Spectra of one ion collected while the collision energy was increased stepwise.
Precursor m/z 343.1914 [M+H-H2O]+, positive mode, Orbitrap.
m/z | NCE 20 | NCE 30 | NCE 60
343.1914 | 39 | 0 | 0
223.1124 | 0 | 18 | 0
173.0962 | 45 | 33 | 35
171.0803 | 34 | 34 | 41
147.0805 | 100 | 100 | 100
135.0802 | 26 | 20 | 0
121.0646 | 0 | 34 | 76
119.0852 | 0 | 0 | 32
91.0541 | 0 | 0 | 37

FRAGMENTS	223.1124 C16H15O+, 173.0962 C12H13O+, 171.0803 C12H11O+, 147.0805 C10H11O+, 135.0802 C9H11O+, 121.0646 C8H9O+, 119.0852 C9H11+, 91.0541 C7H7+
FORMULA	C21H28O5
CLASS	Lipids and lipid-like molecules > Steroids and steroid derivatives > Hydroxysteroids
NAME	prednisolone
SMILES	CC12C=CC(=O)C=C1CCC1C2C(O)CC2(C)C1CCC2(O)C(=O)CO
